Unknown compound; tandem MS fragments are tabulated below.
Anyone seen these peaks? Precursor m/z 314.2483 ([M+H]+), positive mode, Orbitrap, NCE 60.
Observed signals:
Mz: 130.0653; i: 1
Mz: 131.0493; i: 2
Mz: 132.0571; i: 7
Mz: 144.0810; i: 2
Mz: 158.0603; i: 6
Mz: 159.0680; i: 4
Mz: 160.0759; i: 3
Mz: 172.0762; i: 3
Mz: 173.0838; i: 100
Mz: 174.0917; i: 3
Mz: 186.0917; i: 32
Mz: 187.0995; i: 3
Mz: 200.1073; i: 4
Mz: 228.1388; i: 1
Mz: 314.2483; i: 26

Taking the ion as [M+H]+, the neutral mass is 314.2483 - 1.0073 = 313.2410 Da.
5 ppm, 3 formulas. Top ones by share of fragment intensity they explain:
C21H31NO +1.5 ppm, 100%
C18H32FNO2 -2.2 ppm, 0%
C11H29F2N7O +2.7 ppm, 3%
Formula C21H31NO matches the most product ion signal (+1.5 ppm, 7 rings plus double bonds).
Proposed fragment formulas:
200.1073 C13H14NO+, loss of C8H18
187.0995 C12H13NO+, loss of C9H19
186.0917 C12H12NO+, loss of C9H20
174.0917 C11H12NO+, loss of C10H20
173.0838 C11H11NO+, loss of C10H21
159.0680 C10H9NO+, loss of C11H23
158.0603 C10H8NO+, loss of C11H24
These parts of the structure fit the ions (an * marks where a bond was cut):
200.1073 *CCCc1cc(=O)c2ccccc2n1C
187.0995 *CCc1cc(=O)c2ccccc2n1C
186.0917 *CCc1cc(=O)c2ccccc2n1C
174.0917 *Cc1cc(=O)c2ccccc2n1C
So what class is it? Quinolones and derivatives
Spectrum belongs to 1-Methyl-2-undecylquinolin-4(1H)-one (C21H31NO); structure given as CCCCCCCCCCCc1cc(=O)c2ccccc2n1C.
